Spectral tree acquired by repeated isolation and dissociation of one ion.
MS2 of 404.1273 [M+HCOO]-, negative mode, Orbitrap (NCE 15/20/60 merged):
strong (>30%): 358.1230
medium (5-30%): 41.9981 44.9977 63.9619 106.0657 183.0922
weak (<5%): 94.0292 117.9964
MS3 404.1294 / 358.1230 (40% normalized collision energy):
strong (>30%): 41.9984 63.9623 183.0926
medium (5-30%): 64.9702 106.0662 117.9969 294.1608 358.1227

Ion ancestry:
C19H22N3O5S-, minus CH2O2 gives C18H20N3O3S-
formula: C18H21N3O3S
smiles: CN(c1ccccc1)c1ccc(C(=O)NC2CCS(=O)(=O)CC2)cn1
